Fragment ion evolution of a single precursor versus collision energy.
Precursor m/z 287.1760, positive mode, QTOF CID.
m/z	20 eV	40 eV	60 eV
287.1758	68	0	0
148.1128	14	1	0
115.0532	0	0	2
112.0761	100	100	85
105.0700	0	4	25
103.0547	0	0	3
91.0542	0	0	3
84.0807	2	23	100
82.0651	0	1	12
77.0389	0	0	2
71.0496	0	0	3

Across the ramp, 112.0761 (C6H10NO+) is the base peak at the low end and 84.0807 (C5H10N+) at the high end.
Question: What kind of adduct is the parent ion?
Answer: [M+H]+
Question: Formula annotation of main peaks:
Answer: 148.1128 C10H14N+, 112.0761 C6H10NO+, 105.0700 C8H9+, 84.0807 C5H10N+, 82.0651 C5H8N+
Question: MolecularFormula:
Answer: C17H22N2O2
Question: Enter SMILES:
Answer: CN1C(=O)CCCC1C(=O)N1CCCc2ccccc2C1
Question: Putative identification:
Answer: 1-methyl-6-(2,3,4,5-tetrahydro-1H-2-benzazepine-2-carbonyl)piperidin-2-one
